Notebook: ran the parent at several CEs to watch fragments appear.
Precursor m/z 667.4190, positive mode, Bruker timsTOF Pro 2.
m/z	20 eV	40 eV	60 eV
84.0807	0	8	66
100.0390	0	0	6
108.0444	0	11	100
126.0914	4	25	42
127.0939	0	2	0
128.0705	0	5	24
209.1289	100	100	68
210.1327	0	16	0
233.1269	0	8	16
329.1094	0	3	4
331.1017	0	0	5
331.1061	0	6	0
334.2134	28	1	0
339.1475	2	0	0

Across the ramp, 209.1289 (C11H17N2O2+) is the base peak at the low end and 108.0444 (C6H6NO+) at the high end.
1. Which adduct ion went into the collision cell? [2M+H]+
2. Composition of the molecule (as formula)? C18H27N3O3
3. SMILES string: COC1CCN(C(=O)c2ccc(C3CCCCN3C(C)=O)n2C)C1
